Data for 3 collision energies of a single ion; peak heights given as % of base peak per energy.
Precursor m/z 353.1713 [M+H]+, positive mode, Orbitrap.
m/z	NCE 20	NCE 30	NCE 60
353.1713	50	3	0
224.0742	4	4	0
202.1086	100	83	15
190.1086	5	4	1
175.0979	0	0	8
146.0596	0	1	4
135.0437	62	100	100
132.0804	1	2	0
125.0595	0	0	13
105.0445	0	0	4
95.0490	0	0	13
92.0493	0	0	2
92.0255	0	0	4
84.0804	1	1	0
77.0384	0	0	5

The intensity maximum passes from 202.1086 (C10H12N5+) at low energy to 135.0437 (C8H7O2+) at high energy.
Major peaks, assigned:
202.1086 C10H12N5+, 135.0437 C8H7O2+, 95.0490 C6H7O+
Elemental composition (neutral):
C18H20N6O2
Output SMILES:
CCc1nc(C2CN(C(=O)c3ccc(OC)cc3)Cc3cn[nH]c32)n[nH]1
Chemical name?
3-ethyl-5-[5-(4-methoxybenzoyl)-2H,4H,5H,6H,7H-pyrazolo[4,3-c]pyridin-7-yl]-4H-1,2,4-triazole
